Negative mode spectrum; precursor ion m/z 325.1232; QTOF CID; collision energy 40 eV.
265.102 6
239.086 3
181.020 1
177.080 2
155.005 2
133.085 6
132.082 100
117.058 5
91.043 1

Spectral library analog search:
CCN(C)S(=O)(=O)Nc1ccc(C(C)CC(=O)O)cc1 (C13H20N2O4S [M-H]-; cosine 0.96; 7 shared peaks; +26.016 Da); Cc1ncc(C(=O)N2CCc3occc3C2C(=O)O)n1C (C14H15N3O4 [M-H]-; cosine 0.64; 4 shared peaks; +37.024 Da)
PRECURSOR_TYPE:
[M-H]-
Monoisotopic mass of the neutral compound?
326.1300
Which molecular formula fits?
C15H22N2O4S
Give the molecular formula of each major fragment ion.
265.102 C13H17N2O2S-; 132.082 C9H10N-; 117.058 C8H7N-
Functional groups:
carboxylic acid; aniline nitrogen; sulfonamide; benzene ring; pyrrolidine
Any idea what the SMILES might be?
CC(CC(=O)O)c1ccc(NS(=O)(=O)N2CCCC2C)cc1
